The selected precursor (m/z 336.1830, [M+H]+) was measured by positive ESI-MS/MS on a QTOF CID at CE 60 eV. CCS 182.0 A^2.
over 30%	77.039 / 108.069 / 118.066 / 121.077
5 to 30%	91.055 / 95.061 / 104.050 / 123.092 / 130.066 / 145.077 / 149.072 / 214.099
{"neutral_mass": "335.1746", "precursor_ion": "C19H22N5O+", "fragments": "214.099 C12H12N3O+, 149.072 C8H9N2O+, 123.092 C7H11N2+, 121.077 C7H9N2+, 108.069 C6H8N2+, 104.050 C7H6N+, 95.061 C5H7N2+, 77.039 C6H5+", "diagnostic_ions": "77.039 = phenyl", "formula": "C19H21N5O", "rdbe": "12", "groups": "amide; benzene ring; pyrazole", "smiles": "CCc1nnc(C)cc1C(=O)Nc1c(C)nn(-c2ccccc2)c1C", "name": "N-(3,5-dimethyl-1-phenyl-1H-pyrazol-4-yl)-3-ethyl-6-methylpyridazine-4-carboxamide"}
